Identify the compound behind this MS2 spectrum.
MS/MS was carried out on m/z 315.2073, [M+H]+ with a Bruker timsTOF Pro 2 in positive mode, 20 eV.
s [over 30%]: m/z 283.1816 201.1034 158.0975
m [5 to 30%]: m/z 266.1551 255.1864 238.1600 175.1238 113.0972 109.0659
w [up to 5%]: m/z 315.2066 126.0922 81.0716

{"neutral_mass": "314.1994", "precursor_ion": "C19H27N2O2+", "fragments": "283.1816 C18H23N2O+, 201.1034 C12H13N2O+, 158.0975 C11H12N+", "neutral_losses": "CH4O (methanol) to 283.1816", "formula": "C19H26N2O2", "rdbe": "8", "groups": "amide, methoxy, benzene ring, indole", "smiles": "COC1(C(=O)NCCc2c[nH]c3c(C)cccc23)CCCCC1"}
